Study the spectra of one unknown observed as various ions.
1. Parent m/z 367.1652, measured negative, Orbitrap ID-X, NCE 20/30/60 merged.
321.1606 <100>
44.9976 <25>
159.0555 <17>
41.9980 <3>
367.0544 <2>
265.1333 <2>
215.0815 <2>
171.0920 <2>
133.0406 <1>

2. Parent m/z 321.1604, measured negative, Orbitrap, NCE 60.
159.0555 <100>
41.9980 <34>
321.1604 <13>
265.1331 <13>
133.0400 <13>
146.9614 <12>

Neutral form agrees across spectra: 322.1670 from 367.1652 as [M+HCOO]-, 322.1677 from 321.1604 as [M-H]-.
1. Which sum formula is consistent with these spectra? C20H22N2O2
2. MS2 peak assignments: from the [M-H]- precursor, 265.1331 C17H17N2O-, 159.0555 C9H7N2O-, 133.0400 C7H5N2O-, 41.9980 CNO-
3. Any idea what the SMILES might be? Cc1cc(C)cc(C(=O)Nc2cccc(N3CCCCC3=O)c2)c1
